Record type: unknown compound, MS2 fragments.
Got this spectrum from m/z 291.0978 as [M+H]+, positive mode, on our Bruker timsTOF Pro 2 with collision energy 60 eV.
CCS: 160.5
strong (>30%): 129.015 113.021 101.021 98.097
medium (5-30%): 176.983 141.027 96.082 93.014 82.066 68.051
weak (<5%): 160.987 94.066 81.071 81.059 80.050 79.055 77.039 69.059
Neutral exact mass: 290.0901. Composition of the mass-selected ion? C12H17F2N2O2S+. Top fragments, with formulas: 176.983 C6H3F2O2S+, 113.021 C6H3F2+, 98.097 C6H12N+, 96.082 C6H10N+, 82.066 C5H8N+. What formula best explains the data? C12H16F2N2O2S. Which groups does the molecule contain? secondary amine, sulfonamide, benzene ring, pyrrolidine, aryl fluoride. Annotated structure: c1cc(F)c(S(=O)(=O)NCCC2CCNC2)c(F)c1.
